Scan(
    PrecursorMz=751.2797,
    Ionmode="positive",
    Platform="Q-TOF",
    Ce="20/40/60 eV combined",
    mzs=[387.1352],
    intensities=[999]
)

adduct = [2M+Na]+
neutral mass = 364.1457
formula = C18H24N2O4S
